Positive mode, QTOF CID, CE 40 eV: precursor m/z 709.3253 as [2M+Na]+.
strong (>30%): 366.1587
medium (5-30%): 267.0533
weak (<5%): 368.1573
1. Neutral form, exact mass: 343.1678
2. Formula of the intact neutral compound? C14H25N5O3S
3. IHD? 5
